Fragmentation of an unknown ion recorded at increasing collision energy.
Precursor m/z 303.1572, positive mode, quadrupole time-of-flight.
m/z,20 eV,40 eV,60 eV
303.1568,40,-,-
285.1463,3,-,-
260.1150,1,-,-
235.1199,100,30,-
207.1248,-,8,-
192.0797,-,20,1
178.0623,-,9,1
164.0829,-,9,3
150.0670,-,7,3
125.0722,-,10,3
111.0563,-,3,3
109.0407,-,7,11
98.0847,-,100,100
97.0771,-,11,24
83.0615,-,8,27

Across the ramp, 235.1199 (C11H15N4O2+) is the base peak at the low end and 98.0847 (C5H10N2+) at the high end.
1. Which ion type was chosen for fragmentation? [M+H]+
2. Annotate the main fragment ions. 235.1199 C11H15N4O2+; 109.0407 C5H5N2O+; 98.0847 C5H10N2+; 97.0771 C5H9N2+; 83.0615 C4H7N2+
3. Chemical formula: C14H18N6O2
4. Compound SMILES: Cc1cc(C(=O)N2CCN(C)C(c3ncc[nH]3)C2)nc(O)n1
